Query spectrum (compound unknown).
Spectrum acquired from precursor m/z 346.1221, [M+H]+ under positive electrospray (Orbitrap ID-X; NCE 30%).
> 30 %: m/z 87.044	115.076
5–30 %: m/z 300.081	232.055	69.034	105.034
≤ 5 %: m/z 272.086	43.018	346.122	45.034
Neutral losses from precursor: C2H6O (ethanol) to 300.081
Which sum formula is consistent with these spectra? C17H19N3O3S
Connectivity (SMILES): CCOC(=O)CCCSc1ccc(NC(=O)c2ccccc2)nn1
